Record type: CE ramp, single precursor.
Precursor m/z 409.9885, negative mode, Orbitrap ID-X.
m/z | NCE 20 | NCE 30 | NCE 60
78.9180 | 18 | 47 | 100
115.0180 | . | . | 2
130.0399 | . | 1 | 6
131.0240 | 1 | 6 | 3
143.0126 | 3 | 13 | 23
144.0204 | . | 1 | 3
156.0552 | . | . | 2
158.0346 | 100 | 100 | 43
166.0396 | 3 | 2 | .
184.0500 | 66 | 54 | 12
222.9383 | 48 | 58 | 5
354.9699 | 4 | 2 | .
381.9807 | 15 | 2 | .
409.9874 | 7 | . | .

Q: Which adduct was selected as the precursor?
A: [M-H]-
Q: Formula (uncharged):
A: C17H10BrN5O3
Q: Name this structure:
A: 7-bromo-4-oxo-N-[4-(1H-tetrazol-1-yl)phenyl]-4H-chromene-2-carboxamide
Q: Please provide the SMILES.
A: O=C(Nc1ccc(-n2cnnn2)cc1)c1cc(=O)c2ccc(Br)cc2o1
